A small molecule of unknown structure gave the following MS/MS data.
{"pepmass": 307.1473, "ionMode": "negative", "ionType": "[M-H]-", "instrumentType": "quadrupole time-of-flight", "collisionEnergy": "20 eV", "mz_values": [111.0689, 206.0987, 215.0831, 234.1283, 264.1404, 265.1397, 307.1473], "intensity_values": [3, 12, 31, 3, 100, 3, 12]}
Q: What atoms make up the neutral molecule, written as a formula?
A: C16H21FN2O3
Q: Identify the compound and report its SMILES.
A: CCC1CC(C(=O)NC(C(N)=O)c2ccc(F)cc2)CCO1
Q: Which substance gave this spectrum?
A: 2-[(2-ethyloxan-4-yl)formamido]-2-(4-fluorophenyl)acetamide
